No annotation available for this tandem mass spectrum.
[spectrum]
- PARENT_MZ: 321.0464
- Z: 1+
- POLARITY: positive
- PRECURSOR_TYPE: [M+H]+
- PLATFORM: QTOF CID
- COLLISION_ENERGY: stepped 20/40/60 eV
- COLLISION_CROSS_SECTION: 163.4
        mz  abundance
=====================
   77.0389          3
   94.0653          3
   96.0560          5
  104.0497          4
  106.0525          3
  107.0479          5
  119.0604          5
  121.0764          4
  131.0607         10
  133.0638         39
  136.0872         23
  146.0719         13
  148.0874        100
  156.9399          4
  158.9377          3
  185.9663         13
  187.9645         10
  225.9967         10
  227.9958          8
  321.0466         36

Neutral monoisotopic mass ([M+H]+): 321.0464 - 1.0073 = 320.0391 Da
Allowing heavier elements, C12H13BrN6 fits at +1.9 ppm (RDBE 9).
Going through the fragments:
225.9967 C8H9BrN3+, loss of C4H5N3
185.9663 C5H5BrN3+, loss of C7H9N3
148.0874 C8H10N3+, loss of C4H4BrN3
146.0719 C8H8N3+, loss of C4H6BrN3
136.0872 C7H10N3+, loss of C5H4BrN3
133.0638 C7H7N3+, loss of C5H7BrN3
131.0607 C8H7N2+, loss of C4H7BrN4
Portions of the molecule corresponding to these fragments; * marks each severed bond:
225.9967 *C1CCCN1c1ncc(Br)cn1
185.9663 *CN(*)c1ncc(Br)cn1
136.0872 *CCC(*)c1ccc(N)nn1
133.0638 *CCC(*)c1ccc(N)nn1
The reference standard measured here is 6-[1-(5-bromopyrimidin-2-yl)pyrrolidin-2-yl]pyridazin-3-amine, C12H13BrN6, Nc1ccc(C2CCCN2c2ncc(Br)cn2)nn1.
